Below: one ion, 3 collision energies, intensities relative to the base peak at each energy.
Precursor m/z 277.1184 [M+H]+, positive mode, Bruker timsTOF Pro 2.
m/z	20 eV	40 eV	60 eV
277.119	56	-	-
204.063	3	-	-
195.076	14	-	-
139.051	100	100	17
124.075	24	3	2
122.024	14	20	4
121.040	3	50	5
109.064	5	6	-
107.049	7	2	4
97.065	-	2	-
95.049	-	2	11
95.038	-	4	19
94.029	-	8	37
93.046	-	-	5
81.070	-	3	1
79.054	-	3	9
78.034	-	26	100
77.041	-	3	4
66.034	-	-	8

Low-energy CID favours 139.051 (C6H7N2O2+), whereas high-energy CID favours 78.034 (C5H4N+).
Q: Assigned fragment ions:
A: 195.076 C9H11N2O3+; 139.051 C6H7N2O2+; 124.075 C7H10NO+; 122.024 C6H4NO2+; 121.040 C6H5N2O+; 95.049 C6H7O+; 95.038 C5H5NO+; 94.029 C5H4NO+
Q: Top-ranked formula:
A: C14H16N2O4
Q: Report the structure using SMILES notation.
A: COCC(NC(=O)c1ccc(O)nc1)c1ccc(C)o1
Q: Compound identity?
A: 6-hydroxy-N-[2-methoxy-1-(5-methylfuran-2-yl)ethyl]pyridine-3-carboxamide
